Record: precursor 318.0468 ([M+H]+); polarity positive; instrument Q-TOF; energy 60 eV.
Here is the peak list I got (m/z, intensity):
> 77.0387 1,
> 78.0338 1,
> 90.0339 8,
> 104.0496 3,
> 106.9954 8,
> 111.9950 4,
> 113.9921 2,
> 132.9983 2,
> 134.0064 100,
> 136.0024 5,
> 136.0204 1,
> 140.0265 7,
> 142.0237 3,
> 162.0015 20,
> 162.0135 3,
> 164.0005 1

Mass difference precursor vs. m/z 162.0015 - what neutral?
C7H9ClN2
Proposed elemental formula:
C15H12ClN3OS
Which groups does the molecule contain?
amide, benzene ring, pyridine, thiazole, aryl chloride
Structure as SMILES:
CC(NC(=O)c1ccc2ncsc2c1)c1ccc(Cl)cn1
Proposed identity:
N-[(1R)-1-(5-chloropyridin-2-yl)ethyl]-1,3-benzothiazole-6-carboxamide
